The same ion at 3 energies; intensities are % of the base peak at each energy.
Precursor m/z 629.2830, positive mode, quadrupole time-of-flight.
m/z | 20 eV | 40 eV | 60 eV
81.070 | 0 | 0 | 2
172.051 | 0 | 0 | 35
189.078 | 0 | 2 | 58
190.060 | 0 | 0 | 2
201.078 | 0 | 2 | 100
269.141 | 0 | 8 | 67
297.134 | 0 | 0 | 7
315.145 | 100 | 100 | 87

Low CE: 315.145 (C16H19N4O3+) most intense. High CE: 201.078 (C10H9N4O+) most intense.
1. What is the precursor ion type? [2M+H]+
2. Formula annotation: C16H18N4O3
3. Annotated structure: CC1(C(=O)O)CCN(C(=O)c2ncn(-c3ccccc3)n2)CC1
4. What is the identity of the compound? 4-methyl-1-(1-phenyl-1H-1,2,4-triazole-3-carbonyl)piperidine-4-carboxylic acid
